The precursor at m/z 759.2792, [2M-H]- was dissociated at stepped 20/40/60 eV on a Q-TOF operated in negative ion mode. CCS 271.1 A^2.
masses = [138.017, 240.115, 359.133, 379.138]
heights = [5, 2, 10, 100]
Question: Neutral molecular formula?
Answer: C21H18F2N4O
Question: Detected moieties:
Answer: amide; nitrile; benzene ring; piperidine; imidazole; aryl fluoride
Question: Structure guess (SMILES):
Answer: c1(F)cc(C#N)cc(F)c1C(=O)N1CCC(Cc2nc3ccccc3[nH]2)CC1
